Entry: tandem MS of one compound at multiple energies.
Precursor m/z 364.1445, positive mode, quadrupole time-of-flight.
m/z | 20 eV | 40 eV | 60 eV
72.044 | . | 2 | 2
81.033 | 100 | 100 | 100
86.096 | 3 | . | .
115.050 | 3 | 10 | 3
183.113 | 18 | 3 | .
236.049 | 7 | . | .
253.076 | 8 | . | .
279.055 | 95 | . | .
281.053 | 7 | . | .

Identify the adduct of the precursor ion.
[M+H]+
Formula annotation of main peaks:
279.055 C11H11N4O3S+, 183.113 C9H15N2O2+, 115.050 C4H7N2O2+, 81.033 C5H5O+
Elemental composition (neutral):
C16H21N5O3S
State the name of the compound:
1-cyclopentyl-3-[2-({4-[(furan-2-yl)methyl]-4H-1,2,4-triazol-3-yl}sulfanyl)propanoyl]urea
Proposed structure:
CC(Sc1nncn1Cc1ccco1)C(=O)NC(=O)NC1CCCC1
